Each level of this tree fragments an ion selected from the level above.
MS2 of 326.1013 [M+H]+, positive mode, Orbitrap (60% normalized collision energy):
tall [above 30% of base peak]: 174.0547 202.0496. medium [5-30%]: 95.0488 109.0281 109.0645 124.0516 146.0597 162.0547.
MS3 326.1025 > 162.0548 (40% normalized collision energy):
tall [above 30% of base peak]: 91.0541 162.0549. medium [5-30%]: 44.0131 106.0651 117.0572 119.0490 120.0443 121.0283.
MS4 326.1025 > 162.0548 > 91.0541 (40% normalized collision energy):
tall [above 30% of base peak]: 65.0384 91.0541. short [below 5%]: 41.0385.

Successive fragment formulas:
C18H16NO5+ -(C9H8O3)-> C9H8NO2+ -(C2HNO2)-> C7H7+
Top-ranked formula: C18H15NO5. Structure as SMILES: O(CC(=O)Nc1cc(=O)oc2ccccc12)c1ccc(OC)cc1.
